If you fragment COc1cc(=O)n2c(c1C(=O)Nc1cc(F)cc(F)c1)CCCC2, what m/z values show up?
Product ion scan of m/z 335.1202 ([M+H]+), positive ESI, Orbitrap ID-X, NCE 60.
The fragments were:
strong (>30%): 178.0497 178.0860 206.0810
medium (5-30%): 122.0960 148.0753 150.0546 150.0911 163.0625 164.0703 180.1018 335.1200
